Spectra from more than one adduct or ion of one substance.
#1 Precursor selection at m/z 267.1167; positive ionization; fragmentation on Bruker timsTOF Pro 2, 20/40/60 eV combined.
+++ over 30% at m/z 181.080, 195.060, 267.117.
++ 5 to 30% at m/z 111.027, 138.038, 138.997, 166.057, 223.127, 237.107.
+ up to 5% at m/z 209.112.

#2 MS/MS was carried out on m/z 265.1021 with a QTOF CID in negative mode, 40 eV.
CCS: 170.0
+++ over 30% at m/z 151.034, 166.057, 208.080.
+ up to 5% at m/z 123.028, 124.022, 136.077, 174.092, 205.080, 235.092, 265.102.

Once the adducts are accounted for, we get 266.1094 from 267.1167 as [M+H]+, 266.1094 from 265.1021 as [M-H]-.
Which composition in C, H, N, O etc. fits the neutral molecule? C13H18N2O2S
Fragment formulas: from the [M-H]- precursor, 208.080 C11H14NOS-; 166.057 C8H10N2S-; 151.034 C7H7N2S-; 124.022 C6H6NS-
Compound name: N-{4,4-dimethyl-4H,5H,6H-cyclopenta[d][1,3]thiazol-2-yl}-3-methyloxetane-3-carboxamide
Predicted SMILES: CC1(C(=O)Nc2nc3c(s2)CCC3(C)C)COC1
